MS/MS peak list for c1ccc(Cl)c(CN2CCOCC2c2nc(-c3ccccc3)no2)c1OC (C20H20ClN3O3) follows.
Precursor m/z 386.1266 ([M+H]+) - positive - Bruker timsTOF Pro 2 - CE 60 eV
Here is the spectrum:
      m/e    I(rel) assignment
 125.0158       999   C7H6Cl+
 155.0263       262  C8H8ClO+
 127.0315        91   C7H8Cl+
  89.0393        85     C7H5+
  91.0550        73     C7H7+
  99.0004        46   C5H4Cl+
 153.0207        20
CCS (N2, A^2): 186.1
